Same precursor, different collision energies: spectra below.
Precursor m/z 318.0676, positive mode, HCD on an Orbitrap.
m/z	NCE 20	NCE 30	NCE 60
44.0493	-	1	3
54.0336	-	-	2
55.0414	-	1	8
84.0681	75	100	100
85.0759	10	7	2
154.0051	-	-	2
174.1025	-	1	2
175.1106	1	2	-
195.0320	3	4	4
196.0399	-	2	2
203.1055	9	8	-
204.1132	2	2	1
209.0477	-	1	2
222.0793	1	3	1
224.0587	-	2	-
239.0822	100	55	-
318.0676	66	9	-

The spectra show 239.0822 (C11H14ClN3O+) as the strongest signal at low energy, with 84.0681 (C4H8N2+) taking its place at high energy.
adduct: [M+H]+
fragments: 239.0822 C11H14ClN3O+; 85.0759 C4H9N2+; 84.0681 C4H8N2+
formula: C12H16ClN3O3S
name: Dabuzalgron
smiles: C1CN=C(COc2ccc(Cl)c(NS(C)(=O)=O)c2C)N1
